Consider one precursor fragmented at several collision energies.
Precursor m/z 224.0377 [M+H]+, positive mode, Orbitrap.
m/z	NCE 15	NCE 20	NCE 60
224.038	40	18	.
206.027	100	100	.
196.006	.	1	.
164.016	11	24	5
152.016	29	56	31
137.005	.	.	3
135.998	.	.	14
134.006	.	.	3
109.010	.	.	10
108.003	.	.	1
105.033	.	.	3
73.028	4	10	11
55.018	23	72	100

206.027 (C10H8NO2S+) dominates at low energy and 55.018 (C3H3O+) at high energy.
1. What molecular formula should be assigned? C10H9NO3S
2. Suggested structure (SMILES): s1c2ccccc2c(=O)n1CCC(=O)O
